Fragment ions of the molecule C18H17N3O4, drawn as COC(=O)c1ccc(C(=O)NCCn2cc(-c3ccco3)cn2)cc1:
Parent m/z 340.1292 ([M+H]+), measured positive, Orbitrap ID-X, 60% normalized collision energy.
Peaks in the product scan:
163.0386/1000
206.0809/247
135.0437/115
103.0175/64
153.0543/54
